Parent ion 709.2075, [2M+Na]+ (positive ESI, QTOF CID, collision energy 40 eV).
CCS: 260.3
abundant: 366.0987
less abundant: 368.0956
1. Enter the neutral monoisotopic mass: 343.1088
2. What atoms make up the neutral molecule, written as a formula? C18H18ClN3O2
